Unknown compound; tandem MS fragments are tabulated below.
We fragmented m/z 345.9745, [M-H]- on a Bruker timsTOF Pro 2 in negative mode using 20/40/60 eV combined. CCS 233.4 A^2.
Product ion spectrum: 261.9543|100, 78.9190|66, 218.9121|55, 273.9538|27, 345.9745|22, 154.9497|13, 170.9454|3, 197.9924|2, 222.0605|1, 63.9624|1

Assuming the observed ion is [M-H]-, M is 345.9745 + 1.0073 = 346.9818 Da.
The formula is C12H14BrNO4S (-2.6 ppm, RDBE 6).
Sub-formulas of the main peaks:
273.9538 C9H9BrNO2S-, loss of C3H4O2
261.9543 C8H9BrNO2S-, loss of C4H4O2
218.9121 C6H4BrO2S-, loss of C6H9NO2
154.9497 C6H4Br-, loss of C6H9NO4S
78.9190 Br-, loss of C12H13NO4S; bromide
Cleavage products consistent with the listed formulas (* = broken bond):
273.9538 *c1ccc(S(=O)(=O)N(*)C2CC2)c(Br)c1
261.9543 *c1ccc(S(=O)(=O)N(*)CC)c(Br)c1
218.9121 *c1ccc(S(*)(=O)=O)c(Br)c1
154.9497 *c1ccc(*)c(Br)c1
Taken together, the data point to CCN(C1CC1)S(=O)(=O)c1ccc(C(=O)O)cc1Br (C12H14BrNO4S).
